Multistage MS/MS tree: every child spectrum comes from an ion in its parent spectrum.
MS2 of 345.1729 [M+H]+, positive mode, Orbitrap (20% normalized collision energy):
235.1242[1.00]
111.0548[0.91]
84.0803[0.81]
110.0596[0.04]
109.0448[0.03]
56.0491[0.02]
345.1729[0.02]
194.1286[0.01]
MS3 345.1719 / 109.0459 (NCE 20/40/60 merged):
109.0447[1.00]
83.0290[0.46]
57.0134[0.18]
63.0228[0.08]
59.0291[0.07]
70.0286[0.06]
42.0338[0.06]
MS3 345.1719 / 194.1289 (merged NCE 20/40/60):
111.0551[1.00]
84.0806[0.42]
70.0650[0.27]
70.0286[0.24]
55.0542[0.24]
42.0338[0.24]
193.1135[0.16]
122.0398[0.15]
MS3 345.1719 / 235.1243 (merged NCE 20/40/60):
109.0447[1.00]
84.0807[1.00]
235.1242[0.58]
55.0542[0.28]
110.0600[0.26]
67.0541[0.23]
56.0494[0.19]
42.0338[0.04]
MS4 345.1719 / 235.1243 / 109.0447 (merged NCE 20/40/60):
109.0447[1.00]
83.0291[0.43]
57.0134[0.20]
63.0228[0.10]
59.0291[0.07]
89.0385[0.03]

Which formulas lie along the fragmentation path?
C18H22FN4O2+, minus C8H6FNO gives C10H16N3O+
C18H22FN4O2+, minus C5H6N2O gives C13H16FN2O+, minus C6H10N2O gives C7H6F+
What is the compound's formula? C18H21FN4O2
Candidate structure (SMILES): Cc1nccc(OC2CCN(C(=O)NCc3ccc(F)cc3)CC2)n1
